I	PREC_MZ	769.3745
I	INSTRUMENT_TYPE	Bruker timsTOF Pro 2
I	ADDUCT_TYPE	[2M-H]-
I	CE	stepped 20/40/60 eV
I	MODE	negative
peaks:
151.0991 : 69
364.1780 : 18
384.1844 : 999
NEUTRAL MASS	385.1914
FORMULA	C20H24FN5O2
FRAGMENTS	384.1844 C20H23FN5O2-; 151.0991 C7H11N4-
GROUPS	amide, benzene ring, piperidine, aryl fluoride
SMILES	O=C(c1ccc(F)cc1)N1CCCC(C(=O)N2CCC(c3nnc[nH]3)CC2)C1
NAME	1-[1-(4-fluorobenzoyl)piperidine-3-carbonyl]-4-(4H-1,2,4-triazol-3-yl)piperidine
